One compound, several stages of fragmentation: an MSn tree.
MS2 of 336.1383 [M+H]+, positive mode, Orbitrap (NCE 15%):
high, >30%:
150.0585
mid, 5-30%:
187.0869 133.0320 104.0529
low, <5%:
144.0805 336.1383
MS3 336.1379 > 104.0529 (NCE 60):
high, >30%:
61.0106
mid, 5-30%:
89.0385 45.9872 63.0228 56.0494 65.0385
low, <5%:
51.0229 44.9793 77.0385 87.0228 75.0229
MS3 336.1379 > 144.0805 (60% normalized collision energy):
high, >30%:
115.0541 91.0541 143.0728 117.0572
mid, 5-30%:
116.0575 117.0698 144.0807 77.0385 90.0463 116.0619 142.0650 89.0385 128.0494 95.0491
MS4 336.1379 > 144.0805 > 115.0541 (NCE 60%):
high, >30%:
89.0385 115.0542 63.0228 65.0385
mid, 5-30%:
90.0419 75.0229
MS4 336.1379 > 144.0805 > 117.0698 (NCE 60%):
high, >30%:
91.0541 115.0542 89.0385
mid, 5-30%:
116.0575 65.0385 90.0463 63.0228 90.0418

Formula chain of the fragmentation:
C16H22N3O3S+ -(C12H12N2O3)-> C4H10NS+
C16H22N3O3S+ -(C6H12N2O3S)-> C10H10N+ -(CH3N)-> C9H7+
C16H22N3O3S+ -(C6H12N2O3S)-> C10H10N+ -(CHN)-> C9H9+
formula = C16H21N3O3S
smiles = CSCCC(NC(=O)NCCc1c[nH]c2ccccc12)C(=O)O
